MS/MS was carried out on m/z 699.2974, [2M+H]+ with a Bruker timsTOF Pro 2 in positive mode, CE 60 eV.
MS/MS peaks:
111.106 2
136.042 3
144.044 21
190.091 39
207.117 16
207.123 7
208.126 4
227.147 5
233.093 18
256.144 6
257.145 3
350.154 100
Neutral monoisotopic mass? 349.1460. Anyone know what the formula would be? C17H23N3O3S. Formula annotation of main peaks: 350.154 C17H24N3O3S+; 190.091 C8H16NO2S+; 144.044 C9H6NO+; 136.042 C4H10NO2S+. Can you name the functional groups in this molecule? amide; sulfone; tertiary amine; benzene ring; indole; piperidine. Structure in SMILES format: CS(=O)(=O)CCN1CCC(NC(=O)c2cc3ccccc3[nH]2)CC1. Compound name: N-[1-(2-methanesulfonylethyl)piperidin-4-yl]-1H-indole-2-carboxamide.
